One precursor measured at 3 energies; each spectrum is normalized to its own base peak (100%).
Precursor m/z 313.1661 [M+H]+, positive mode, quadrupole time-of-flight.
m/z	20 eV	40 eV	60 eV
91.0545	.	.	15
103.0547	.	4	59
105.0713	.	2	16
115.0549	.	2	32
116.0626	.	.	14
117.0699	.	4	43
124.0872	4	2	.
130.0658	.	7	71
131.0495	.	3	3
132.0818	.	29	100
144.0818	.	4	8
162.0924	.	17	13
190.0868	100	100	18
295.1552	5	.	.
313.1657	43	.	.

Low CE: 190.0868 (C11H12NO2+) most intense. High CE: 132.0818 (C9H10N+) most intense.
FRAGMENTS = 190.0868 C11H12NO2+, 162.0924 C10H12NO+, 132.0818 C9H10N+, 130.0658 C9H8N+, 117.0699 C9H9+, 116.0626 C9H8+, 115.0549 C9H7+, 105.0713 C8H9+
FORMULA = C17H20N4O2
SMILES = Cc1nnc(CN2Cc3ccccc3C(C(=O)O)C2)n1C1CC1
